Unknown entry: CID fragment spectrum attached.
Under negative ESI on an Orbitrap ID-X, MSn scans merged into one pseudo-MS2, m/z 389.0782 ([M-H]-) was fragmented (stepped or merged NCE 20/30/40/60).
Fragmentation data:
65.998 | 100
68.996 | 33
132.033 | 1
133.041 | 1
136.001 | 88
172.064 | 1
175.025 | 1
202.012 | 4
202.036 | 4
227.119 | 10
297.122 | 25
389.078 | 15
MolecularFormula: C16H17F3N2O4S. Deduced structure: O=S(=O)(NCCC1=CCCCC1)c1ccc(-c2cc(C(F)(F)F)on2)o1. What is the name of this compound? N-[2-(CYCLOHEX-1-EN-1-YL)ETHYL]-5-[5-(TRIFLUOROMETHYL)-1,2-OXAZOL-3-YL]FURAN-2-SULFONAMIDE.
